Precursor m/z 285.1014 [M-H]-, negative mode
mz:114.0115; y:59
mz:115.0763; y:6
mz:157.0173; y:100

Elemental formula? C13H19ClN2O3
Assign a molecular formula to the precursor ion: C13H18ClN2O3-
Elucidated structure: CCC(CC)(CNC(=O)c1cc(Cl)cn1C)C(=O)O
MS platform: Bruker timsTOF Pro 2
CE: 40 eV
Collision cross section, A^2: 169.0
